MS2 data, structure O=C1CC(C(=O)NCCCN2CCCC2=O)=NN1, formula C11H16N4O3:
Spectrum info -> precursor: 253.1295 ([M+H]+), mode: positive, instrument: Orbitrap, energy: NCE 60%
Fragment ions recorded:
98.0597 100
126.0909 38
70.0648 31
129.0291 16
69.0332 10
111.0185 4
